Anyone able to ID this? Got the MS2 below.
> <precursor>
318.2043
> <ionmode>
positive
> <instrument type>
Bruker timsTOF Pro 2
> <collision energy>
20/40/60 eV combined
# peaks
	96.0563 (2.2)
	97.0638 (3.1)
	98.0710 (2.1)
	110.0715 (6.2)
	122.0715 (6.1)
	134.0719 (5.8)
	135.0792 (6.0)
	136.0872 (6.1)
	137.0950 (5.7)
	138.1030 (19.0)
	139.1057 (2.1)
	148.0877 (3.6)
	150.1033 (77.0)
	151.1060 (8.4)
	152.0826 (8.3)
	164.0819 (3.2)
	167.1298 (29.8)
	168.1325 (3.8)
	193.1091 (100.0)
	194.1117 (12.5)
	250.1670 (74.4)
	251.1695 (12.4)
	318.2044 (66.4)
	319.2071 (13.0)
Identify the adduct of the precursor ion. [M+H]+
Formula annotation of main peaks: 250.1670 C12H20N5O+; 193.1091 C9H13N4O+; 167.1298 C8H15N4+; 150.1033 C8H12N3+; 138.1030 C7H12N3+
Precursor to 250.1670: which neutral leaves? C3H4N2
Chemical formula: C15H23N7O
Count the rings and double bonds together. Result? 8
Structure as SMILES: Cn1cnnc1C1CCCN(C(=O)NCCCn2ccnc2)C1
Record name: N-[3-(1H-imidazol-1-yl)propyl]-3-(4-methyl-4H-1,2,4-triazol-3-yl)piperidine-1-carboxamide
